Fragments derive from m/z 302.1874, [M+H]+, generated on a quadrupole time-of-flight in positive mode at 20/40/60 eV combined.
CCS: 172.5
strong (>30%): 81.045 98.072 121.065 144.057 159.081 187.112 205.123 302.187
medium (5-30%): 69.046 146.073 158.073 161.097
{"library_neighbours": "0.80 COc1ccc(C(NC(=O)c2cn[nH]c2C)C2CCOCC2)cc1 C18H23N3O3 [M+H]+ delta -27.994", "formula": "C17H23N3O2", "precursor_ion": "C17H24N3O2+", "groups": "methoxy, secondary amine, benzene ring, imidazole", "smiles": "c1cc(OC)ccc1C1(CNCc2ncc[nH]2)CCOCC1"}
